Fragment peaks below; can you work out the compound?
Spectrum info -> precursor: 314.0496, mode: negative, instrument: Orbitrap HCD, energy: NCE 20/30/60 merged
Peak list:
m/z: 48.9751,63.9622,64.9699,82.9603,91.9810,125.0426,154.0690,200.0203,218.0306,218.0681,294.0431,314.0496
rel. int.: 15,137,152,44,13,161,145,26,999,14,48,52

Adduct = [M-H]-
Neutral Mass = 315.0575
Neutral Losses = FH (hydrogen fluoride) to 294.0431
Formula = C11H16F3NO2S2
Rdbe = 3
Smiles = CC(C)(CNS(=O)(=O)CCC(F)(F)F)c1ccsc1
